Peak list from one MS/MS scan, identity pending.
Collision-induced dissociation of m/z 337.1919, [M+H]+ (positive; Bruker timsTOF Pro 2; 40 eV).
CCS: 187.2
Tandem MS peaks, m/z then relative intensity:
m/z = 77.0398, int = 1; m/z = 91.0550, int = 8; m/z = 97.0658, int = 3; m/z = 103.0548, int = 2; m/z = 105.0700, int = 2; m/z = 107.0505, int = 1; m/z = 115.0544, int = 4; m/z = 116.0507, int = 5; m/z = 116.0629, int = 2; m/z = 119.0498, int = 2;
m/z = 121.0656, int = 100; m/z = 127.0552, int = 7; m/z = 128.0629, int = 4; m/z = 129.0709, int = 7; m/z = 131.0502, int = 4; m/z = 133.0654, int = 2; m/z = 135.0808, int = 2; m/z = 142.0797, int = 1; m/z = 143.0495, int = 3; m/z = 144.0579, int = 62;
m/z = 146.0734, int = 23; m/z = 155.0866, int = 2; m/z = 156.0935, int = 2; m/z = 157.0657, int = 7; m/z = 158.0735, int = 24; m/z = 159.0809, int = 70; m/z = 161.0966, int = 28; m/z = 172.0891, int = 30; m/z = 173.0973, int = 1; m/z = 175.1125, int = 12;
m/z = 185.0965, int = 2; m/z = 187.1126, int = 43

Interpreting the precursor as [M+H]+ gives M = 337.1919 - 1.0073, i.e. 336.1846 Da.
Elemental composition C21H24N2O2 (+2.5 ppm, RDBE 11), picked from 32 formulas within 10 ppm.
Subformula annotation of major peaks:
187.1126 C13H15O+, loss of C8H10N2O
175.1125 C12H15O+, loss of C9H10N2O
172.0891 C12H12O+, loss of C9H13N2O
161.0966 C11H13O+, loss of C10H12N2O
159.0809 C11H11O+, loss of C10H14N2O
158.0735 C11H10O+, loss of C10H15N2O
146.0734 C10H10O+, loss of C11H15N2O
144.0579 C10H8O+, loss of C11H17N2O
121.0656 C8H9O+, loss of C13H16N2O
Annotation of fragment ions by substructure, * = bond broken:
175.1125 *CC1(c2ccc(*)cc2)CCOCC1
172.0891 *CC1(c2ccc(*)cc2)CCOCC1
161.0966 *c1ccc(C2(*)CCOCC2)cc1
159.0809 *c1ccc(C2(*)CCOCC2)cc1
The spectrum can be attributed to 4-[({[4-(4-methoxyphenyl)oxan-4-yl]methyl}amino)methyl]benzonitrile, C21H24N2O2, COc1ccc(C2(CNCc3ccc(C#N)cc3)CCOCC2)cc1.
